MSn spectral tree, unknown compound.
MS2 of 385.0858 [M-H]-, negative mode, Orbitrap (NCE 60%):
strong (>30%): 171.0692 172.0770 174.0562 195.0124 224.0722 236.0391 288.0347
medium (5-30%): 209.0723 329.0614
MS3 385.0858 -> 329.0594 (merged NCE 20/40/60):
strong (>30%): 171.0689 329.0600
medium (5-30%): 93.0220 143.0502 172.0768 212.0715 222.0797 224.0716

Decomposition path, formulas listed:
C19H17N2O5S- -(C3H4O)-> C16H13N2O4S-
Deduce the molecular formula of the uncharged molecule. C19H18N2O5S. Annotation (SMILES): Cc1noc(C)c1-c1ccc(S(=O)(=O)Nc2ccc3c(c2)OCCO3)cc1. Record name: N-(2,3-DIHYDRO-1,4-BENZODIOXIN-6-YL)-4-(3,5-DIMETHYL-1,2-OXAZOL-4-YL)BENZENE-1-SULFONAMIDE.
